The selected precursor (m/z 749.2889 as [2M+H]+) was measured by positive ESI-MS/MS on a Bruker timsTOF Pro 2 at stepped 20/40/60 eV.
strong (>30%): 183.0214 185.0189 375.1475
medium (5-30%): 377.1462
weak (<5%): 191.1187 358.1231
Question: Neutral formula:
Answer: C20H23ClN2O3
Question: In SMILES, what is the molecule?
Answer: CCCC(=O)Nc1cccc(CNCc2cc(Cl)c3c(c2)OCCO3)c1
